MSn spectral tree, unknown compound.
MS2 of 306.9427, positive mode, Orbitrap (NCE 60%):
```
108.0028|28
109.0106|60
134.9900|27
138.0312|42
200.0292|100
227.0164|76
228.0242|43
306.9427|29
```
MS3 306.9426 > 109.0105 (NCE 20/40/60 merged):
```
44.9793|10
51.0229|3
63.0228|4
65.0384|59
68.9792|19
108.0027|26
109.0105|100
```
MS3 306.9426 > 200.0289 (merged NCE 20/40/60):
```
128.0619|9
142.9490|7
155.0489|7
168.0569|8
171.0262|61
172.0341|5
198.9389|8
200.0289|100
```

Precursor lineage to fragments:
C13H8BrO2S+ -(CBrO)-> C12H8OS+
{"adduct": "[M+H]+", "formula": "C13H7BrO2S", "name": "6-bromo-2-(thiophen-2-yl)-4H-chromen-4-one", "smiles": "O=c1cc(-c2cccs2)oc2ccc(Br)cc12"}
